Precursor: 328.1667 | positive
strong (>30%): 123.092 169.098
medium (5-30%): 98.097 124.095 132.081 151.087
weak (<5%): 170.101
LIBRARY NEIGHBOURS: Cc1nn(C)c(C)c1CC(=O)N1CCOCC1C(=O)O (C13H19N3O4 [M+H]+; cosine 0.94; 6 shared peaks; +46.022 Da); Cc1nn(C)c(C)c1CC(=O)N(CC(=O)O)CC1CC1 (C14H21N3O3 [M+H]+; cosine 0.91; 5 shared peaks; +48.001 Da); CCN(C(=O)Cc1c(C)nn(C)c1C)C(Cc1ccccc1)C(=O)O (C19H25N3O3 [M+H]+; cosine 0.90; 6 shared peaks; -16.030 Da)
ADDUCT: [M+H]+
CANDIDATE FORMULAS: C12H27Cl2N5O (+0.5 ppm), C18H21N3O3 (+3.5 ppm), C16H18FN7 (-4.1 ppm), C15H25ClF3NO (+5.3 ppm), C12H22N7O2P (+6.6 ppm); 35 CHNOPSFCl formulas within 10 ppm
FORMULA: C18H21N3O3
PRECURSOR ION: C18H22N3O3+
FRAGMENTS: 151.087 C8H11N2O+; 132.081 C9H10N+; 123.092 C7H11N2+
GROUPS: carboxylic acid, amide, benzene ring, pyrazole
SMILES: Cc1nn(C)c(C)c1CC(=O)N1Cc2ccccc2CC1C(=O)O
INSTRUMENT: Bruker timsTOF Pro 2
COLLISION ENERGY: 40 eV
CCS: 181.8
